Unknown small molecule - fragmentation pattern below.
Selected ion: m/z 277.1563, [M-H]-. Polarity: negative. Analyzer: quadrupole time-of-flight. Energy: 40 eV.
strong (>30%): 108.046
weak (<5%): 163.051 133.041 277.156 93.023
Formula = C15H22N2O3
Rdbe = 6
Groups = amide, pyridine
Smiles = Cc1cc(=O)[nH]cc1C(=O)NCC1CCOC1C(C)C
